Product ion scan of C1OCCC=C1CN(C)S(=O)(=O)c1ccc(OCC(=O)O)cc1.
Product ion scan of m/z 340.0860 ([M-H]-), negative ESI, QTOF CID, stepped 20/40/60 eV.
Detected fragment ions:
92.026, 12% "C6H4O-"
108.021, 23%
121.052, 2%
155.989, 17% "C6H4O3S-"
252.069, 12% "C12H14NO3S-"
282.081, 100% "C13H16NO4S-"
